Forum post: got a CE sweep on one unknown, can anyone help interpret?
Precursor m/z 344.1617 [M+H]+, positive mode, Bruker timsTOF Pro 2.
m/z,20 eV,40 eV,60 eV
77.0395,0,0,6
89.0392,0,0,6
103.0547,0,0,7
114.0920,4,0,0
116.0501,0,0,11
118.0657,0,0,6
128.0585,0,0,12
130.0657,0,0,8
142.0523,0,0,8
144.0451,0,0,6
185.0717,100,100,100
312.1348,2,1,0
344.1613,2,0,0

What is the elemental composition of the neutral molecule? C18H21N3O4
Connectivity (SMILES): COCC1(C(=O)O)CCCN1C(=O)c1cnn(C)c1-c1ccccc1
